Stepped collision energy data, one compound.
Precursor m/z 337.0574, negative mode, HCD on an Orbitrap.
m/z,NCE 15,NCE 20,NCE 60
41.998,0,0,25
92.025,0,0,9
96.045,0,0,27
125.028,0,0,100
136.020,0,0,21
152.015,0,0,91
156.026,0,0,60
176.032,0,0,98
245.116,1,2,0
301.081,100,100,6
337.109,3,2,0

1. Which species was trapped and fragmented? [M+Cl]-
2. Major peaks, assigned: 301.081 C13H12F3N2O3-; 96.045 C5H6NO-; 41.998 CNO-
3. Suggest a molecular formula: C13H13F3N2O3
4. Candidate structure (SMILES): O=C1CCCC(C(=O)Nc2ccc(OC(F)F)c(F)c2)N1
